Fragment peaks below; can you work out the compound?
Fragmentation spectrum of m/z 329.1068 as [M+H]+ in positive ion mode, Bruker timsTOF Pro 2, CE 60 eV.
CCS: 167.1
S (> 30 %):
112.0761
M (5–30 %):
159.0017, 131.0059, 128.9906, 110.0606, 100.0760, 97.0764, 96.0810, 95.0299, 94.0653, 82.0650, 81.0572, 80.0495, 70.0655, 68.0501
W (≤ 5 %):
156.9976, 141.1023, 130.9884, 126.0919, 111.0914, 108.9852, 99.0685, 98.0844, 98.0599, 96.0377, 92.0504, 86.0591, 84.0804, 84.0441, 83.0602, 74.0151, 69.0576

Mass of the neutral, [M+H]+ basis: 329.1068 - 1.0073 = 328.0995 Da
Only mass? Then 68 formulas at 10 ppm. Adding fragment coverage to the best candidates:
C11H19F2N2O5P -1.3 ppm, 100%
C15H18ClFN2O3 +1.6 ppm, 100%
C14H18FN2O4P +2.1 ppm, 100%
No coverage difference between C15H18ClFN2O3 and C11H19F2N2O5P was observed; formula = C15H18ClFN2O3 (+1.6 ppm, RDBE 7).
Fragment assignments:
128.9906 C6H3ClF+, loss of C9H16N2O3
112.0761 C6H10NO+, loss of C9H9ClFNO2
110.0606 C6H8NO+, loss of C9H11ClFNO2
97.0764 C5H9N2+, loss of C10H10ClFO3
95.0299 C6H4F+, loss of C9H15ClN2O3
82.0650 C5H8N+, loss of C10H11ClFNO3
81.0572 C5H7N+, loss of C10H12ClFNO3
80.0495 C5H6N+, loss of C10H13ClFNO3
68.0501 C4H6N+, loss of C11H13ClFNO3
Rough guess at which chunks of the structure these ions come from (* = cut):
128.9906 *c1ccc(F)cc1Cl
95.0299 *c1ccc(F)cc1*
Verdict: 1-[(4aS,7aR)-4-methyl-octahydropyrrolo[3,4-b][1,4]oxazin-6-yl]-2-(2-chloro-4-fluorophenoxy)ethan-1-one, formula C15H18ClFN2O3, SMILES CN1CCOC2CN(C(=O)COc3ccc(F)cc3Cl)CC21.
